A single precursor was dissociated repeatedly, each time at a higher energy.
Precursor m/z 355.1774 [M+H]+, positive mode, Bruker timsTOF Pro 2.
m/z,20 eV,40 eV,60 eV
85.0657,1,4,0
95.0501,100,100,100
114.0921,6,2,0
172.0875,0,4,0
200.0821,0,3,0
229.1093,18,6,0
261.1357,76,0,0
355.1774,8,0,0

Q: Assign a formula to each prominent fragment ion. 261.1357 C13H17N4O2+, 229.1093 C12H13N4O+, 95.0501 C6H7O+. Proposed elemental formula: C19H22N4O3. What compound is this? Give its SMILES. COC1(c2nc(-c3ccccn3)no2)CCN(Cc2ccc(C)o2)CC1.
